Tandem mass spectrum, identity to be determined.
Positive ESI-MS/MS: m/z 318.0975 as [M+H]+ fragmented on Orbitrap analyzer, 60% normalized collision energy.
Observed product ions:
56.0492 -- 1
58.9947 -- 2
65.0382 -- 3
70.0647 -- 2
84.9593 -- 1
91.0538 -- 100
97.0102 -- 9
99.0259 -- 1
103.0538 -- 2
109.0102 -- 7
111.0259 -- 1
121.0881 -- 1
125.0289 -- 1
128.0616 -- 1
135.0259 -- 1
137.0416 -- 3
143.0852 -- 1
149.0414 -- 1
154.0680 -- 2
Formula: C17H19NOS2
Smiles: O=C(CSCc1ccccc1)NCC1(c2ccsc2)CC1
